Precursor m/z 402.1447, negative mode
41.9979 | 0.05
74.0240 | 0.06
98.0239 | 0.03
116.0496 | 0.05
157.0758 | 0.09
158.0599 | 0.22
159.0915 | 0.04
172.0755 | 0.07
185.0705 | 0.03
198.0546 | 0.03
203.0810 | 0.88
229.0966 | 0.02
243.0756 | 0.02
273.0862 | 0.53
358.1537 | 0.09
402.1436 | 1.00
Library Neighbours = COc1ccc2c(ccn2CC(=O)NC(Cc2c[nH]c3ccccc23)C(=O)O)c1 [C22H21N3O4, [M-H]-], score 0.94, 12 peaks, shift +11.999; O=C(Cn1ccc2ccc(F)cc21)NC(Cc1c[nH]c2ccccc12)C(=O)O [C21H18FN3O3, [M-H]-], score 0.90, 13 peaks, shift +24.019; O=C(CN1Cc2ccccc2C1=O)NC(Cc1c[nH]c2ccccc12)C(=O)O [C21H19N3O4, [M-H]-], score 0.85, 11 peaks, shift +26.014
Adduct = [M-H]-
Candidate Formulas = C18H22ClN7O2 (-0.9 ppm), C21H23F2N3OS (-2.5 ppm), C23H21N3O4 (-3.1 ppm); 65 CHNOPSFCl formulas within 5 ppm
Formula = C23H21N3O4
Fragments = 273.0862 C14H13N2O4-; 203.0810 C11H11N2O2-; 158.0599 C10H8NO-
Smiles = Cc1cc(=O)n(CC(=O)NC(Cc2c[nH]c3ccccc23)C(=O)O)c2ccccc12
Instrument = Orbitrap ID-X
Collision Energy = 20% (normalized)
